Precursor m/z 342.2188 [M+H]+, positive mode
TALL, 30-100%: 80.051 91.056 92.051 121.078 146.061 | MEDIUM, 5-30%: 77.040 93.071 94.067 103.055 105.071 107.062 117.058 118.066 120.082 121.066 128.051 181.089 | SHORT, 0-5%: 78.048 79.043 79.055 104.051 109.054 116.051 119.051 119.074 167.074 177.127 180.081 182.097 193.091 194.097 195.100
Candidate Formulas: C17H28FN3O3 (+0.2 ppm), C20H27N3O2 (+3.5 ppm), C17H31ClF3N (+5.3 ppm), C15H25F2N7 (-7.1 ppm); 28 CHNOPSFCl formulas within 10 ppm
Formula: C20H27N3O2
Fragments: 146.061 C9H8NO+; 121.078 C7H9N2+; 121.066 C8H9O+; 120.082 C8H10N+; 103.055 C8H7+; 92.051 C6H6N+; 91.056 C7H7+; 80.051 C5H6N+
Diagnostic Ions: 91.056 = benzyl/tropylium, 77.040 = phenyl
Smiles: CN(Cc1ccncc1)C(=O)NCc1cccc(COC(C)(C)C)c1
Name: 1-({3-[(tert-butoxy)methyl]phenyl}methyl)-3-methyl-3-[(pyridin-4-yl)methyl]urea
Instrument: Bruker timsTOF Pro 2
Collision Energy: 60 eV
Ccs: 175.1
